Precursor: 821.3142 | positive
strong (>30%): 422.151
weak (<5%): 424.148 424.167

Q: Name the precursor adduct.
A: [2M+Na]+
Q: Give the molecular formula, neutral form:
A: C21H25N3O3S
Q: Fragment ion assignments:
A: 422.151 C21H25N3NaO3S+
Q: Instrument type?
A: Bruker timsTOF Pro 2
Q: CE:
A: 40 eV
Q: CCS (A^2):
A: 279.5
